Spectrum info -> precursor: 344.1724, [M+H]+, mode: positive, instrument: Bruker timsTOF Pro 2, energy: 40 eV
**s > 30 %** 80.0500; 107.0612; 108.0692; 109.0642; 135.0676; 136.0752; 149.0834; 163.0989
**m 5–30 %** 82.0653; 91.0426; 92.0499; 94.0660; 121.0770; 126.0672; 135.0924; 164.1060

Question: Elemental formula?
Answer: C17H21N5O3
Question: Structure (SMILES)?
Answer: COc1cc(C#N)ccc1OCCN1CC(OC)C(c2c[nH]nn2)C1
